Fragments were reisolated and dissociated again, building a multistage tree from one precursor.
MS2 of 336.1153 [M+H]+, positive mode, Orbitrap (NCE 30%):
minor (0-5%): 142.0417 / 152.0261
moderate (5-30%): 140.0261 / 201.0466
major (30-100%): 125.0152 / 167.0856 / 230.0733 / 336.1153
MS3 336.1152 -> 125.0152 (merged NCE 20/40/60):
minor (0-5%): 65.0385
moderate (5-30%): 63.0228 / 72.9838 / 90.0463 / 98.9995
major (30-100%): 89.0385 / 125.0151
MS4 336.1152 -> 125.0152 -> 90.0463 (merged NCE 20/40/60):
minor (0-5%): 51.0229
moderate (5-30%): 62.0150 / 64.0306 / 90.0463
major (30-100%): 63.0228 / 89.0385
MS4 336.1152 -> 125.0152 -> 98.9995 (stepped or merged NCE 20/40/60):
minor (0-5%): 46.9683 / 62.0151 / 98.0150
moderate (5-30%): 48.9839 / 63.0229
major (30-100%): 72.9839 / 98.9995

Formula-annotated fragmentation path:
C21H19ClNO+ -(C14H13NO)-> C7H6Cl+ -(Cl)-> C7H6+
C21H19ClNO+ -(C14H13NO)-> C7H6Cl+ -(C2H2)-> C5H4Cl+
From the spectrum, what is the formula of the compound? C21H18ClNO
Q: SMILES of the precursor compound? O=C(NCc1ccccc1Cl)C(c1ccccc1)c1ccccc1
Which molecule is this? N-(2-chlorobenzyl)-2,2-diphenylacetamide
